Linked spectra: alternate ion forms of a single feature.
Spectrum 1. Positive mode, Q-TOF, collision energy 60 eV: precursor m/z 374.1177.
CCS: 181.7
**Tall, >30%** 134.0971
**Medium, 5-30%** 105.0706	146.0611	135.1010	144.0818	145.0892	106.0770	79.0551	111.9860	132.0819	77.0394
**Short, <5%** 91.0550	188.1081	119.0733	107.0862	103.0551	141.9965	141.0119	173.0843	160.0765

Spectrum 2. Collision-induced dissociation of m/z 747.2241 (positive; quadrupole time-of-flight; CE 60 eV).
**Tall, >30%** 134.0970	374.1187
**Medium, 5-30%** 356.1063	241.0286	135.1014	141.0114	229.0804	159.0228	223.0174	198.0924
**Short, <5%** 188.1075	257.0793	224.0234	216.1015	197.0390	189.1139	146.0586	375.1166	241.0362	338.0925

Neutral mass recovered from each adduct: 373.1104 from 374.1177 as [M+H]+; 373.1084 from 747.2241 as [2M+H]+.
1. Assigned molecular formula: C18H19N3O4S
2. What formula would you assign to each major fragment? from the [M+H]+ precursor, 146.0611 C9H8NO+; 145.0892 C10H11N+; 144.0818 C10H10N+; 134.0971 C9H12N+; 105.0706 C8H9+
3. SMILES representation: Cc1cccc(N2CC(C(=O)NCc3nc(C(=O)O)cs3)CC2=O)c1C
4. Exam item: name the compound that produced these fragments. 2-({[1-(2,3-dimethylphenyl)-5-oxopyrrolidin-3-yl]formamido}methyl)-1,3-thiazole-4-carboxylic acid
